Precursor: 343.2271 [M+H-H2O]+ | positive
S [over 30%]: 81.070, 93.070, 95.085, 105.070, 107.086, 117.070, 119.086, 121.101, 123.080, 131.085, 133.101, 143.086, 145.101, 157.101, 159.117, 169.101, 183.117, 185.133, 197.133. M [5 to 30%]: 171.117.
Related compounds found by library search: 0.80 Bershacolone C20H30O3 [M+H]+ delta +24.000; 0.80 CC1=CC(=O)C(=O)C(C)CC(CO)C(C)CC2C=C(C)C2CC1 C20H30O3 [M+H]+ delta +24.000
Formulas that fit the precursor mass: C22H32O4 (+0.9 ppm), C19H33FO5 (-2.3 ppm), C10H27F3N10O (-4.9 ppm); 14 CHNOPSFCl formulas within 5 ppm
What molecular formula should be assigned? C22H32O4
MS2 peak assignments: 159.117 C12H15+, 145.101 C11H13+, 121.101 C9H13+
Into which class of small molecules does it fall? Fatty Acyls / Eicosanoids
Proper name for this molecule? Iloprost
Best-matching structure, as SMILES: C(C#CC)C(C)C(O)C=CC1C(O)CC2CC(=CCCCC(=O)O)CC21
Instrument: Orbitrap ID-X
Collision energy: NCE 30
